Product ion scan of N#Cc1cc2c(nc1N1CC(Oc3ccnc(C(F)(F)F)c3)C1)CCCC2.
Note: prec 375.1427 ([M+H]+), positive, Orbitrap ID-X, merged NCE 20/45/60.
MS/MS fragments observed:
(375.143,71%), (212.118,27%), (202.047,6%), (200.118,3%), (200.052,2%),
(198.103,6%), (186.103,100%), (184.087,9%), (182.041,9%), (176.032,3%),
(175.087,12%), (174.103,4%), (159.092,5%), (158.071,5%), (157.076,9%),
(142.053,4%), (140.050,2%), (132.081,4%), (131.060,4%), (130.065,5%)
